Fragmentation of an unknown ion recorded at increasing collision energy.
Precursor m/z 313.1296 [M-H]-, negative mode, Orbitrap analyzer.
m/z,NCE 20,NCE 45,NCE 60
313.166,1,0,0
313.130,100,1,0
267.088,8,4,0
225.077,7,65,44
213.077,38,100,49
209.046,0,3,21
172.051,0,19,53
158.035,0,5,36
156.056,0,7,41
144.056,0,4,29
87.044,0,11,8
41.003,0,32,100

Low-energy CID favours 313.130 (C16H17N4O3-), whereas high-energy CID favours 41.003 (C2HO-).
Fragment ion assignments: 225.077 C12H9N4O-, 213.077 C11H9N4O-, 209.046 C11H5N4O-, 87.044 C4H7O2-, 41.003 C2HO-
Proposed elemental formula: C16H18N4O3
Q: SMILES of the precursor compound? CCOC(=O)CCc1c(C)[nH]n(-c2nc3ccccc3[nH]2)c1=O
